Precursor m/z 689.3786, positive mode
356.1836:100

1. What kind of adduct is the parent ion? [2M+Na]+
2. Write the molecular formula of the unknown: C19H27NO4
3. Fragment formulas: 356.1836 C19H27NNaO4+
4. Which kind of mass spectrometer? Bruker timsTOF Pro 2
5. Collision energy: 40 eV
6. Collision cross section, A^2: 255.4
